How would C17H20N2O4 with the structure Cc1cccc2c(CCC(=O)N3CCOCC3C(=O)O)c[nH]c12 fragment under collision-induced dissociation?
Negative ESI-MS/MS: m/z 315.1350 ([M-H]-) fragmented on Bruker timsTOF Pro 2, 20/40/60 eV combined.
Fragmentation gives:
**high [30-100%]** 128.0716,130.0514,130.0663,271.1456,315.1359
**mid [5-30%]** 202.0867
**low [0-5%]** 156.0805
Ion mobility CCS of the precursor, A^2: 176.6
